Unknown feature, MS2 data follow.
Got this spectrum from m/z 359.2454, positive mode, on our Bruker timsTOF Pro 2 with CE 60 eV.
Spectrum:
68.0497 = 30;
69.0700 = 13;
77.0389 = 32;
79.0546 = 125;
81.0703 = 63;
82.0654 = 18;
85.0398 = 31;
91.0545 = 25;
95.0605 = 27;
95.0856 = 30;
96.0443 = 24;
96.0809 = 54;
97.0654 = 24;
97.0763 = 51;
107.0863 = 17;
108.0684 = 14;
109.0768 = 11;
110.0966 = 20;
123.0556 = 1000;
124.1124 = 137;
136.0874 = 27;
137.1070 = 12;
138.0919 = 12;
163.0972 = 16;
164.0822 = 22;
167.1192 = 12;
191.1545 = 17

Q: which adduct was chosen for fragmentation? [M+H]+. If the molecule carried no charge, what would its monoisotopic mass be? 358.2369. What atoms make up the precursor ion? C20H31N4O2+. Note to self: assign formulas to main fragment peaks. 124.1124 C8H14N+, 123.0556 C6H7N2O+, 97.0763 C5H9N2+, 96.0809 C6H10N+, 95.0856 C7H11+, 81.0703 C6H9+, 79.0546 C6H7+, 77.0389 C6H5+. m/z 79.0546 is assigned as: C6H7+. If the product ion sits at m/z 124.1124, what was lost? C12H17N3O2. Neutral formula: C20H30N4O2. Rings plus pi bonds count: 8. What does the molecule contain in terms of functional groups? amide, pyrrolidine, pyrazole. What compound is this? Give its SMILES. CCC1CC1C(=O)N1CC2(CCC2)CC1CNC(=O)c1c(C)cnn1C.
